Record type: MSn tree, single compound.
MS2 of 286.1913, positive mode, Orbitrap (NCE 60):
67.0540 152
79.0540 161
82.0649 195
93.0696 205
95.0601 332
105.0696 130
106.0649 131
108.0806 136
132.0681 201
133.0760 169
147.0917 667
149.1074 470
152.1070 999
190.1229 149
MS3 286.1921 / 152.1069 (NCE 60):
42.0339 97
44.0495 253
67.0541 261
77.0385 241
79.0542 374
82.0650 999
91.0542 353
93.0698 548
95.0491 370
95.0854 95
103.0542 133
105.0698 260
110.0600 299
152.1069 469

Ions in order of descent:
C17H24N3O+, minus C8H10N2 gives C9H14NO+
Q: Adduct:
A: [M+H-H2O]+
Q: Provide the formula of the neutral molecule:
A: C17H25N3O2
Q: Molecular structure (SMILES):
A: Cn1nccc1C1OCCC1CN1CC2CC3CC2C1C3O
